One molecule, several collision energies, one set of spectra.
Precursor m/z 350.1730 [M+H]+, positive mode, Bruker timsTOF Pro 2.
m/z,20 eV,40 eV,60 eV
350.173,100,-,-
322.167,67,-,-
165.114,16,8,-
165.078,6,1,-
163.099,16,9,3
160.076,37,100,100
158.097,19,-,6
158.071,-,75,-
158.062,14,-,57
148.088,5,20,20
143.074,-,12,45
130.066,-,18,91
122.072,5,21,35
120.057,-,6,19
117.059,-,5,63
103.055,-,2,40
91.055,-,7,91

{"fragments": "165.114 C8H13N4+, 163.099 C8H11N4+, 158.071 C9H8N3+, 148.088 C8H10N3+, 122.072 C6H8N3+, 120.057 C6H6N3+, 91.055 C7H7+", "formula": "C18H19N7O", "smiles": "Cc1ccc(-n2cc(C(=O)N3CCN(c4cccnn4)CC3)nn2)cc1", "name": "3-{4-[1-(4-methylphenyl)-1H-1,2,3-triazole-4-carbonyl]piperazin-1-yl}pyridazine"}
